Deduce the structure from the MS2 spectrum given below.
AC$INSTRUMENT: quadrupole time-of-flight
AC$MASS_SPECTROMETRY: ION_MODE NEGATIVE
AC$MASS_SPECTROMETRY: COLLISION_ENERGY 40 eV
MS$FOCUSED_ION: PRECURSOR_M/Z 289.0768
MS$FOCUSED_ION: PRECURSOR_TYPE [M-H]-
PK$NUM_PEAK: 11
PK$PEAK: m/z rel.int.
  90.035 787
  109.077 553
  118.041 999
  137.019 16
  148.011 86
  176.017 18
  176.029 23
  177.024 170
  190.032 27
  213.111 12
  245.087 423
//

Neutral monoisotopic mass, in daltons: 290.0837
Composition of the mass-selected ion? C13H13N4O2S-
Interpreted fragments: 245.087 C12H13N4S-; 177.024 C7H5N4S-; 90.035 C6H4N-
Formula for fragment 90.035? C6H4N-
Losses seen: CO2 (carbon dioxide) to 245.087
Predicted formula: C13H14N4O2S
From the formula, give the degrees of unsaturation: 9
Substructures: carboxylic acid; aniline nitrogen; pyridine; piperidine
Can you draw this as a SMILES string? O=C(O)C1CCCN(c2nnc(-c3ccccn3)s2)C1
